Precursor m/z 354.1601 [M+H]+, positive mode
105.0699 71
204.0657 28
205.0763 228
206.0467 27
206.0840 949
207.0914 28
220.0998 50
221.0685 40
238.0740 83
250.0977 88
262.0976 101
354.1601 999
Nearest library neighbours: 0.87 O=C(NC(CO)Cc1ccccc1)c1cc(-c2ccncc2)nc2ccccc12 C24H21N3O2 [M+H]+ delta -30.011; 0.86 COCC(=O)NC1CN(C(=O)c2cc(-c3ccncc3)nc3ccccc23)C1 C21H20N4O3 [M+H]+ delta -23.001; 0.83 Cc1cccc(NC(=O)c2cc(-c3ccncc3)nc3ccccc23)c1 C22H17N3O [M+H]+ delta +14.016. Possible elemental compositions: C23H19N3O (0.0 ppm), C13H25F2N5S2 (+2.5 ppm), C12H21F6N3O2 (-2.8 ppm), C12H21F2N5O5 (+5.0 ppm); 27 CHNOPSFCl formulas within 5 ppm. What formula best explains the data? C23H19N3O. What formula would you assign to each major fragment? 262.0976 C16H12N3O+, 206.0840 C14H10N2+, 205.0763 C14H9N2+. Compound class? Organoheterocyclic compounds > Quinolines and derivatives > Quinoline carboxamides. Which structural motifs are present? amide; benzene ring; pyridine. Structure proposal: O=C(NCCc1ccccc1)c1cc(-c2cccnc2)nc2ccccc12. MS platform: Orbitrap ID-X. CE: NCE 20/60 merged.
